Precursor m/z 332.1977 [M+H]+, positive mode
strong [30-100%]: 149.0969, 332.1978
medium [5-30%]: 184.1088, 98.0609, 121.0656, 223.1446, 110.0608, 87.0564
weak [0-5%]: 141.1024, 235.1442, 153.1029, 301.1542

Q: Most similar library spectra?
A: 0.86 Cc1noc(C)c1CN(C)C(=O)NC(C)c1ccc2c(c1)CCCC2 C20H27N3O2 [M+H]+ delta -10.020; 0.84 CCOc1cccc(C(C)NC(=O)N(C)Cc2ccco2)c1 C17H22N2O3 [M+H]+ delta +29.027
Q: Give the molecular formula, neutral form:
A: C18H25N3O3
Q: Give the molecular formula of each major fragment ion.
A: 184.1088 C8H14N3O2+; 149.0969 C10H13O+; 98.0609 C5H8NO+
Q: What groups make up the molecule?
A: urea, benzene ring
Q: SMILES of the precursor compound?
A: CCOc1cccc(C(C)NC(=O)N(C)Cc2c(C)noc2C)c1
Q: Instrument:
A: Bruker timsTOF Pro 2
Q: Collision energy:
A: 20 eV
Q: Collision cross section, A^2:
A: 180.8
